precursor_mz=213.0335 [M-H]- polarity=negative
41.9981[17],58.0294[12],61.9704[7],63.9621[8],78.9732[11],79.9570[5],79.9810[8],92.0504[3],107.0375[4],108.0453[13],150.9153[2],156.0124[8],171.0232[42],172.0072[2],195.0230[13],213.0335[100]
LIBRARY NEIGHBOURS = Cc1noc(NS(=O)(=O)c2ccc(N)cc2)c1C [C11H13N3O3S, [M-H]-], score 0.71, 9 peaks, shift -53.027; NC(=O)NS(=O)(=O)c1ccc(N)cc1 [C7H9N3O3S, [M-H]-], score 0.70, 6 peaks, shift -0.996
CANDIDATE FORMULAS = C11H6F4 (+1.0 ppm), C8H10N2O3S (-2.0 ppm), C8H7F5O (-4.3 ppm); 9 CHNOPSFCl formulas within 5 ppm
FORMULA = C8H10N2O3S
NEUTRAL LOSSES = H2O (water) to 195.0230; C2H2O (ketene) to 171.0232
DIAGNOSTIC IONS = 41.9981 = cyanate
CLASS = Benzenoids > Benzene and substituted derivatives > Benzenesulfonamides
SMILES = CC(=O)NS(=O)(=O)c1ccc(N)cc1
NAME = sulfacetamide
INSTRUMENT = Orbitrap ID-X, MSn scans merged into one pseudo-MS2
COLLISION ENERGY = NCE 20/40/45/60 merged
